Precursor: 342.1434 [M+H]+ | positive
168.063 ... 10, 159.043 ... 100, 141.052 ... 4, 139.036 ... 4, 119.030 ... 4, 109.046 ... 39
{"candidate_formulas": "C8H20ClF4N7O (+2.1 ppm), C16H18F3N3O2 (+3.0 ppm), C11H21F2N5O3S (+8.2 ppm); 55 CHNOPSFCl formulas within 10 ppm", "formula": "C16H18F3N3O2", "precursor_ion": "C16H19F3N3O2+", "fragments": "159.043 C8H6F3+", "smiles": "Cn1cc(OC2CN(Cc3ccccc3C(F)(F)F)CC2O)cn1", "instrument": "Bruker timsTOF Pro 2", "collision_energy": "60 eV"}
